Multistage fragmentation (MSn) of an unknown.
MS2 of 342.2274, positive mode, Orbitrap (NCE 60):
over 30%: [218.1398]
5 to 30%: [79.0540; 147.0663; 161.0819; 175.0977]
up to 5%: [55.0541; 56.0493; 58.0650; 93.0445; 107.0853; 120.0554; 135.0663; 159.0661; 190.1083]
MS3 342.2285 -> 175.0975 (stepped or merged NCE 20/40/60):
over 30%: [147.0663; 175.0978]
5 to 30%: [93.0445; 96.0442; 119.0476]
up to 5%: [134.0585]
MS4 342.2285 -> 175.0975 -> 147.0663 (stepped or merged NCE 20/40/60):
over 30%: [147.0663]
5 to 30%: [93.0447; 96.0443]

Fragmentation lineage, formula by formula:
C19H28N5O+ -(C10H17NO)-> C9H11N4+ -(C2H4)-> C7H7N4+
{"adduct": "[M+H]+", "formula": "C19H27N5O", "smiles": "N1(c2nnc3ccccn23)CCCN(C(=O)CCC2CCCC2)CC1", "name": "3-CYCLOPENTYL-1-(4-{[1,2,4]TRIAZOLO[4,3-A]PYRIDIN-3-YL}-1,4-DIAZEPAN-1-YL)PROPAN-1-ONE"}
